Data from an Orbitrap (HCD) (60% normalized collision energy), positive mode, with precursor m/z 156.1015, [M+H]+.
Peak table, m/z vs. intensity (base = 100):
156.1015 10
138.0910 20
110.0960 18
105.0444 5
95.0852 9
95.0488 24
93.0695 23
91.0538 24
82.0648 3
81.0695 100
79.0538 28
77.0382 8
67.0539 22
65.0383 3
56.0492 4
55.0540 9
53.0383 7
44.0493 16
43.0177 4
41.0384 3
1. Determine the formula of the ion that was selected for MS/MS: C8H14NO2+
2. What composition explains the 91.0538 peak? C7H7+
3. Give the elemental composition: C8H13NO2
4. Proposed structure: O=C(O)C1C2CCC1CNC2
5. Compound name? 3-AZABICYCLO[3.2.1]OCTANE-8-CARBOXYLIC ACID
